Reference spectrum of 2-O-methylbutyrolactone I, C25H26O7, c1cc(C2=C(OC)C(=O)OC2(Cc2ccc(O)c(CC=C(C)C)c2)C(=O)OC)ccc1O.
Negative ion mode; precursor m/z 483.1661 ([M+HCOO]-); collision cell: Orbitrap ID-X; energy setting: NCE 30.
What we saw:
205.0137 = 11%
248.0315 = 60% C12H8O6-
263.0547 = 100% C13H11O6-
409.1267 = 5% C23H21O7-
